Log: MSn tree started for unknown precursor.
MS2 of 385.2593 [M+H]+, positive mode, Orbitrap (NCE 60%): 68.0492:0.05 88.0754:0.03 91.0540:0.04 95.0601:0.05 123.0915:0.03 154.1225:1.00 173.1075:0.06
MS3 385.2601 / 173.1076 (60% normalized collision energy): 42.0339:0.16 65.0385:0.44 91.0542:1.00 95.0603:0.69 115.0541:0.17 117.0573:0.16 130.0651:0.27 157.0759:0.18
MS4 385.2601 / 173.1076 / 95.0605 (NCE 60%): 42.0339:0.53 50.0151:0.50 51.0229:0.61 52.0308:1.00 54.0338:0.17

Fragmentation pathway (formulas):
C22H33N4O2+, minus C11H20N2O2 gives C11H13N2+
Top-ranked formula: C22H32N4O2
Tentative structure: Cn1nccc1C1=CC2CCC(C1)N2C(=O)CC1(N2CCOCC2)CCCC1
